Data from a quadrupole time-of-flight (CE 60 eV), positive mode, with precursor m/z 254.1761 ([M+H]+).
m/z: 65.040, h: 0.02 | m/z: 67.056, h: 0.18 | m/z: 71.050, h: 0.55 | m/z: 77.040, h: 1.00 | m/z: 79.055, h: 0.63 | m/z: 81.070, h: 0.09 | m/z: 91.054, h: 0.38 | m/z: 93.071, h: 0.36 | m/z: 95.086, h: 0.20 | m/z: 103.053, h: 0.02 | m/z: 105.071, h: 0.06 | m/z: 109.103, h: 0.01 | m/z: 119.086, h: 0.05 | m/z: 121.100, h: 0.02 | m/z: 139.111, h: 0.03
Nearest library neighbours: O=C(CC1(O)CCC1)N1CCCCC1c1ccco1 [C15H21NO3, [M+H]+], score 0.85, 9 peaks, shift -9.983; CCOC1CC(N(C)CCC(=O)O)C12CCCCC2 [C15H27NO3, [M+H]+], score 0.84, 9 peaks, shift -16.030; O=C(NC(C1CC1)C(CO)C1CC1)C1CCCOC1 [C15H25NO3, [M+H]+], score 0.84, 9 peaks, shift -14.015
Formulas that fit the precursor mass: C11H24FNO4 (-0.4 ppm), C14H23NO3 (+4.1 ppm), C12H20FN5 (-5.7 ppm), C8H24N5O2P (+8.1 ppm); 7 CHNOPSFCl formulas within 10 ppm
Give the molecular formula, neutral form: C14H23NO3
Which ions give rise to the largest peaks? 79.055 C6H7+; 77.040 C6H5+; 71.050 C4H7O+
Candidate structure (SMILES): O=C(NCC1CC2CCCCC2O1)C1CCCO1
